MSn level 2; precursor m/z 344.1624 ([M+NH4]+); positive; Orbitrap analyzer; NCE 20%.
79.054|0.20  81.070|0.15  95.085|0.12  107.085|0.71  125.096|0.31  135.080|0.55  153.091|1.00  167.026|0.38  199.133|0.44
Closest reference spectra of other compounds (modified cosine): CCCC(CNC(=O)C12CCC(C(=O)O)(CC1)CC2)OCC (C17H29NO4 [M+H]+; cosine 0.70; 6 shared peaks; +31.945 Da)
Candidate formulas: C17H23ClO4 (+0.3 ppm), C16H23O5P (+0.8 ppm), C14H25F2O2PS (+1.5 ppm), C13H24FO6P (-2.7 ppm), C14H24ClFO5 (-3.2 ppm); 27 CHNOPSFCl formulas within 5 ppm
Neutral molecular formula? C17H23ClO4
Annotate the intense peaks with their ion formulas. 199.133 C11H19O3+; 167.026 C9H8ClO+; 153.091 C9H13O2+; 135.080 C9H11O+; 125.096 C8H13O+; 107.085 C8H11+; 81.070 C6H9+; 79.054 C6H7+
Going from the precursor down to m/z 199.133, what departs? C6H8ClNO
How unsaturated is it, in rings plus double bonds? 6
Class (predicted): Benzenoids / Phenol ethers
2D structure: CCOC(=O)C1(CCCCCCOc2ccc(Cl)cc2)CO1
Compound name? Etomoxir
